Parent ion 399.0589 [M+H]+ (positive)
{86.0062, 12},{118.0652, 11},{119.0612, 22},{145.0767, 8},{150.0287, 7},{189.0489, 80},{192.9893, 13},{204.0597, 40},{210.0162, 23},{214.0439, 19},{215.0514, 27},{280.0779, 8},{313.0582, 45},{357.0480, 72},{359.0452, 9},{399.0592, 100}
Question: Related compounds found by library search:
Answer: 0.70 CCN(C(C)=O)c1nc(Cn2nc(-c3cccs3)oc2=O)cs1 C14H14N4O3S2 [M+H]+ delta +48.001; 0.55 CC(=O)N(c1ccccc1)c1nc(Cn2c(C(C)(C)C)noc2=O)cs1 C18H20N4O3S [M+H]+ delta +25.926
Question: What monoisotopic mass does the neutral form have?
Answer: 398.0507
Question: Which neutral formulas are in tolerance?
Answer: C18H14N4O3S2 (+2.2 ppm), C11H8F6N8S (+4.9 ppm), C11H19N4O6PS2 (+8.2 ppm), C17H19ClF4S2 (-9.2 ppm); 251 CHNOPSFCl formulas within 10 ppm
Question: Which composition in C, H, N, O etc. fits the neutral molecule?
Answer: C18H14N4O3S2
Question: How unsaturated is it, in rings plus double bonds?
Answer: 14
Question: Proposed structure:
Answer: CC(=O)N(c1ccccc1)c1nc(Cn2nc(-c3cccs3)oc2=O)cs1
Question: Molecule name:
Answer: N-(4-{[2-oxo-5-(thiophen-2-yl)-2,3-dihydro-1,3,4-oxadiazol-3-yl]methyl}-1,3-thiazol-2-yl)-N-phenylacetamide
Question: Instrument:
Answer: Bruker timsTOF Pro 2
Question: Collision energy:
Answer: 20/40/60 eV combined
Question: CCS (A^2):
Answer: 190.0
